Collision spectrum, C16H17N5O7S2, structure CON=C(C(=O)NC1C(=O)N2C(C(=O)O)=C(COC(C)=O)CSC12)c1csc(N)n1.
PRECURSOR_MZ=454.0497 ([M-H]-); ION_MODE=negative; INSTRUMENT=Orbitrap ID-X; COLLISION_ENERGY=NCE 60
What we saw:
59.0133 (999, C2H3O2-), 123.9971 (761, C4H2N3S-), 163.0080 (600, C6H3N4S-), 81.9752 (543, C3NS-), 57.9752 (501, CNS-), 122.9893 (428, C4HN3S-), 96.9861 (413, C3HN2S-), 41.9981 (272, CNO-), 150.0128 (232, C6H4N3S-), 92.0250 (158), 65.0140 (124, C3HN2-), 175.0259 (123)
